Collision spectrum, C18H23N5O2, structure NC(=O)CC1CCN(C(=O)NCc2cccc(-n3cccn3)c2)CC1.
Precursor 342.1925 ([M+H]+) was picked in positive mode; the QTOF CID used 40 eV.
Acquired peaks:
<peaks>
79.055 0.03 C6H7+
81.071 0.07 C6H9+
82.066 0.50 C5H8N+
83.050 0.08 C5H7O+
83.086 0.03 C6H11+
84.082 0.08 C5H10N+
109.065 0.13 C7H9O+
124.076 0.09 C7H10NO+
126.092 1.00 C7H12NO+
127.087 0.02 C6H11N2O+
143.119 0.22 C7H15N2O+
152.071 0.26 C8H10NO2+
157.077 0.26 C10H9N2+
169.098 0.13 C8H13N2O2+
200.083 0.14 C11H10N3O+
</peaks>
Collision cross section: 175.1
